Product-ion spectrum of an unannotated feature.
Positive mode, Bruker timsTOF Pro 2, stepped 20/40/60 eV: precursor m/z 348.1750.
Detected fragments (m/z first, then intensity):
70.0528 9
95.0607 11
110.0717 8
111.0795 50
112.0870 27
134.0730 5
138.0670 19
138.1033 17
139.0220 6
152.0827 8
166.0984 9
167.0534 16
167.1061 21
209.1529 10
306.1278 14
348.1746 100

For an [M+H]+ ion, the uncharged species has mass 348.1750 - 1.0073 = 347.1677 Da.
My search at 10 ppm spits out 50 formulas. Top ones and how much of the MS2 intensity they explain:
C11H25N9S2 +0.8 ppm, 100%
C18H25N3O2S +2.8 ppm, 100%
C10H21N9O5 +3.3 ppm, 100%
C14H25N3O7 -4.4 ppm, 100%
Candidates C18H25N3O2S and C11H25N9S2 share identical fragment coverage; final call C18H25N3O2S (+2.8 ppm, RDBE 8).
The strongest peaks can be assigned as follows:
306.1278 C15H20N3O2S+, loss of propene (C3H6)
167.0534 C9H11OS+, loss of C9H15N3O
138.1033 C7H12N3+, loss of C11H14O2S
138.0670 C6H8N3O+, loss of C12H18OS
112.0870 C5H10N3+, loss of C13H16O2S
The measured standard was N-[3,5-dimethyl-1-(propan-2-yl)-1H-pyrazol-4-yl]-2-[(4-methoxyphenyl)sulfanyl]propanamide (C18H25N3O2S), SMILES COc1ccc(SC(C)C(=O)Nc2c(C)nn(C(C)C)c2C)cc1.
